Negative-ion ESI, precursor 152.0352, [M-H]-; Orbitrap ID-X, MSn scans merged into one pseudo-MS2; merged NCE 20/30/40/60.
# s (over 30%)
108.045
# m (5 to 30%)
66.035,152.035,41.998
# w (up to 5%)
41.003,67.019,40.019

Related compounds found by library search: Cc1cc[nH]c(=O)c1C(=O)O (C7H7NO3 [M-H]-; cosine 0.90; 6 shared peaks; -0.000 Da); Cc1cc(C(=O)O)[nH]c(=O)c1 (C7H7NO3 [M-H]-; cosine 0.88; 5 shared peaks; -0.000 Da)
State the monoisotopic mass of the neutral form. 153.0426
What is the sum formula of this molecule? C7H7NO3
Q: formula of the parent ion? C7H6NO3-
Peak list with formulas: 108.045 C6H6NO-, 66.035 C4H4N-, 41.998 CNO-
Which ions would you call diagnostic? 41.998 = cyanate
What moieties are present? carboxylic acid; pyridine
Assigned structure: Cc1ccc(C(=O)O)c(=O)[nH]1
Name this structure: 2-Hydroxy-6-methylnicotinic acid
